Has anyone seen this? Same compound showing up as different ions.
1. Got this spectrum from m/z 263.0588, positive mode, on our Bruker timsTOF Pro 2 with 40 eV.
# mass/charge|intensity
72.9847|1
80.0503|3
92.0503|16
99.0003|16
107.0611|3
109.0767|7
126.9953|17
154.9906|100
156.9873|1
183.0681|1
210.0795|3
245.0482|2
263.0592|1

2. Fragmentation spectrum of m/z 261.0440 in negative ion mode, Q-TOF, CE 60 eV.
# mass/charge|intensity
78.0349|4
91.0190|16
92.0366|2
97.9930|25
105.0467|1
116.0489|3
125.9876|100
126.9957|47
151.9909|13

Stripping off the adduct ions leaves 262.0515 from 263.0588 as [M+H]+; 262.0513 from 261.0440 as [M-H]-.
formula	C13H11ClN2O2
fragments	from the [M-H]- precursor, 151.9909 C7H3ClNO-; 126.9957 C6H4ClO-; 125.9876 C6H3ClO-; 97.9930 C5H3Cl-; 91.0190 C6H3O-
smiles	O=C(NCc1cccnc1)c1ccc(O)c(Cl)c1
